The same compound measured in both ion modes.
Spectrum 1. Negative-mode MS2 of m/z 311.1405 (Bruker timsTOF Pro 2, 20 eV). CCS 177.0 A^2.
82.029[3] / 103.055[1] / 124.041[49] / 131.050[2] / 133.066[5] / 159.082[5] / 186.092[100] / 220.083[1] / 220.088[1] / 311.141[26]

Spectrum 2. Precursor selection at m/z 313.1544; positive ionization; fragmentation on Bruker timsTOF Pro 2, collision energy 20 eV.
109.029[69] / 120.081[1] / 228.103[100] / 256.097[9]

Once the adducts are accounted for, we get 312.1478 from 311.1405 as [M-H]-, 312.1471 from 313.1544 as [M+H]+.
Which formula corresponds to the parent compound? C18H20N2O3. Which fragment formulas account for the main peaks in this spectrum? from the [M-H]- precursor, 186.092 C12H12NO-, 159.082 C11H11O-, 133.066 C9H9O-, 124.041 C6H6NO2-, 82.029 C4H4NO-. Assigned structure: Cc1occc1C(=O)NC(Cc1ccccc1)C(=O)NC1CC1.
